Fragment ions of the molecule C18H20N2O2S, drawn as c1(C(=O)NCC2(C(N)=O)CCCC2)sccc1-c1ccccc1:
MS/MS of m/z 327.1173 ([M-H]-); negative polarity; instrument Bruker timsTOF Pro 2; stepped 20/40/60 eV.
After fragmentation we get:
high (>30%) | 133.012 / 159.028 [C10H7S-] / 167.082 [C8H11N2O2-]
mid (5-30%) | 327.118 [C18H19N2O2S-]
CCS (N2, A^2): 179.7
